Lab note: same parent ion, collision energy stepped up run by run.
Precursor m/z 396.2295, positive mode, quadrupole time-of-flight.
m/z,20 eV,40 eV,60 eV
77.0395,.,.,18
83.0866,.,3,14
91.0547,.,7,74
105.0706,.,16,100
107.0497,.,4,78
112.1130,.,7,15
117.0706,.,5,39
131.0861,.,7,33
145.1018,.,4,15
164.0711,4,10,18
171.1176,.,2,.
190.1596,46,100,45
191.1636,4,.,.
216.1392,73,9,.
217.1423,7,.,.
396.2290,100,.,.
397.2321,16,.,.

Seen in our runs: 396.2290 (C23H30N3O3+) tops the low-energy scan, 105.0706 (C8H9+) tops the high-energy scan.
adduct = [M+H]+
fragments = 216.1392 C14H18NO+, 190.1596 C13H20N+, 164.0711 C9H10NO2+, 145.1018 C11H13+, 131.0861 C10H11+, 117.0706 C9H9+, 112.1130 C7H14N+, 107.0497 C7H7O+
formula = C23H29N3O3
smiles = CC1(c2ccccc2)CCCN(C(=O)NCc2cccc(OCC(N)=O)c2)CC1
